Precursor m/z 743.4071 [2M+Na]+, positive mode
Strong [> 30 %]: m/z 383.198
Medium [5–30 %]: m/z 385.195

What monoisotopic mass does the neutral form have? 360.2083. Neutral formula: C17H32N2O4S. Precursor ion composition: C34H64N4NaO8S2+. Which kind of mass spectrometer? Bruker timsTOF Pro 2. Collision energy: 60 eV. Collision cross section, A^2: 261.1.
